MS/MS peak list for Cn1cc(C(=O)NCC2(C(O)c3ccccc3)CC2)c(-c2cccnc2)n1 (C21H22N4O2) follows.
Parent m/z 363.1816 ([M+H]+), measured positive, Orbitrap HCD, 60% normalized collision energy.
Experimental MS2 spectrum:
30-100%: m/z 186.066
5-30%: m/z 128.062; 130.065
0-5%: m/z 103.054; 159.055; 131.060; 143.085; 145.039
